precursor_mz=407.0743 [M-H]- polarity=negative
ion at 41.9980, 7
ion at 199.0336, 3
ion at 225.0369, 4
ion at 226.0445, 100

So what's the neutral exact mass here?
408.0812
Proposed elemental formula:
C21H17ClN4OS
Which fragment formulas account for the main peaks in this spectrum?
226.0445 C12H8N3S-; 41.9980 CNO-
Informative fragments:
41.9980 = cyanate
Give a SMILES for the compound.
Nc1c(C(=O)NCCc2ccc(Cl)cc2)sc2nc(-c3ccncc3)ccc12
MS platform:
Orbitrap ID-X
Energy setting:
NCE 60
